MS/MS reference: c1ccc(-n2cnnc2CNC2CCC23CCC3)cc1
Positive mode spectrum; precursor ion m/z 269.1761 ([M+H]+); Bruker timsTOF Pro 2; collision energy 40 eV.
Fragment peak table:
**+++ >30%** 146.0721 [C8H8N3+]
**++ 5-30%** 91.0547 [C7H7+]	95.0862 [C7H11+]
**+ <5%** 77.0395 [C6H5+]	93.0706 [C7H9+]	104.0501	124.1135 [C8H14N+]
CCS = 167.3
